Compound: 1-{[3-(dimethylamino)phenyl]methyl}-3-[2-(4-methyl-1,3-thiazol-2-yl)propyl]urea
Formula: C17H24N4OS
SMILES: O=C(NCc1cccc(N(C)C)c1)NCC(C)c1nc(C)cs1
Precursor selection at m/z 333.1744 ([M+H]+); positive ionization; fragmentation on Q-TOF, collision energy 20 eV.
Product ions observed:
333.174/0.07 [C17H25N4OS+],183.059/1.00 [C8H11N2OS+],157.080/0.23 [C7H13N2S+],151.123/0.20 [C9H15N2+],140.053/0.05 [C7H10NS+],134.097/0.23 [C9H12N+],128.053/0.03 [C6H10NS+]
CCS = 179.5
